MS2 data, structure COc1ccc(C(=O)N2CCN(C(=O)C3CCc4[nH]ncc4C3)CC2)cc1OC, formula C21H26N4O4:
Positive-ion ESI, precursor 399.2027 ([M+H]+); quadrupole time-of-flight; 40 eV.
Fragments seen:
121.0767 [16](C7H9N2+)  137.0602 [6](C8H9O2+)  165.0554 [100](C9H9O3+)
CCS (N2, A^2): 185.7
